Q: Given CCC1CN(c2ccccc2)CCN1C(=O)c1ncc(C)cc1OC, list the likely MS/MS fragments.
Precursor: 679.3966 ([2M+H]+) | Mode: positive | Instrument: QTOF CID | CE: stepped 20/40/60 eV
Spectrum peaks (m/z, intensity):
strong (>30%): 340.2012 150.0540
medium (5-30%): 322.1958 173.1064
weak (<5%): 141.0925
